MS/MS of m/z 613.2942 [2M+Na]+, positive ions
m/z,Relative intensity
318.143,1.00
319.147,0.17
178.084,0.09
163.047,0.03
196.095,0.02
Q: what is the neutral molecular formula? C14H21N3O4
Precursor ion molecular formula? C28H42N6NaO8+
Structure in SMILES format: CCc1cc(C(=O)N(CCC(=O)O)CC2CCCO2)n[nH]1
Instrument: Bruker timsTOF Pro 2
Which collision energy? 40 eV
CCS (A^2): 233.8
